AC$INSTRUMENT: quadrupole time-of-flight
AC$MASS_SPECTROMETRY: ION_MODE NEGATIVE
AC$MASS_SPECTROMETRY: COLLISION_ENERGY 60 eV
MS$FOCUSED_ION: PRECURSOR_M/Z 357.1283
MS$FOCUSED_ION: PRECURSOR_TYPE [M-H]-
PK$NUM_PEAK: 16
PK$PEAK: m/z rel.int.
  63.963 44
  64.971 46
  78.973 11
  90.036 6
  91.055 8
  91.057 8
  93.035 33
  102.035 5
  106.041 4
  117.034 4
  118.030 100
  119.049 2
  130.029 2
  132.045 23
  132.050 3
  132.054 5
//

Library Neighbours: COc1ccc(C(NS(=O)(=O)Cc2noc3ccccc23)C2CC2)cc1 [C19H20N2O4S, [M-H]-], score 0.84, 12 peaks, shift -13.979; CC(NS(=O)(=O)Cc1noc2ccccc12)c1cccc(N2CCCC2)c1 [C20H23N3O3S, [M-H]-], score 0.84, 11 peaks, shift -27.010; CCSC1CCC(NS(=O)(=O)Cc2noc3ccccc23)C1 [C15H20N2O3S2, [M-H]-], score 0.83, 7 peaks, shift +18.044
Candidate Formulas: C19H22N2O3S (+1.3 ppm), C12H16F6N6 (+4.2 ppm), C13H25Cl2FN4O2 (+4.8 ppm), C19H19FN2O4 (+7.5 ppm); 92 CHNOPSFCl formulas within 10 ppm
Formula: C19H22N2O3S
Fragments: 118.030 C7H4NO-, 64.971 HO2S-, 63.963 O2S-
Smiles: Cc1ccccc1C(NS(=O)(=O)Cc1noc2ccccc12)C(C)C
Name: 1-(1,2-benzoxazol-3-yl)-N-[2-methyl-1-(2-methylphenyl)propyl]methanesulfonamide
